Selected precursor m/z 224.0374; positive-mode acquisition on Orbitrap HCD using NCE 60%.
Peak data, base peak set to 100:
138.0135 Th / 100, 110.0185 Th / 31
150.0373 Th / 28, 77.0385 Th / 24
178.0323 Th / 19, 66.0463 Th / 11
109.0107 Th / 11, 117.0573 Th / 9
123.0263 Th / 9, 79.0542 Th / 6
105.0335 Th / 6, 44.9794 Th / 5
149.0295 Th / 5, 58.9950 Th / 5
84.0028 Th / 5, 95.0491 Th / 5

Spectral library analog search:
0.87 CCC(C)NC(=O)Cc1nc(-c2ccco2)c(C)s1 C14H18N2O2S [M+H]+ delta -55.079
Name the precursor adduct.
[M+H]+
Possible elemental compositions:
C8H11F2NS2 (+0.1 ppm), C10H9NO3S (-0.9 ppm), C8H3F2N5O (-2.0 ppm), C7H7F2NO5 (+4.0 ppm), C5H9F4NO2S (+5.0 ppm); 6 CHNOPSFCl formulas within 5 ppm
What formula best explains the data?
C10H9NO3S
Which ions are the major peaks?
178.0323 C9H8NOS+, 150.0373 C8H8NS+, 149.0295 C8H7NS+
Mass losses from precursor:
CH2O2 (formic acid (or H2O + CO)) to 178.0323
Proposed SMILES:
o1cccc1-c1nc(CC(=O)O)sc1C
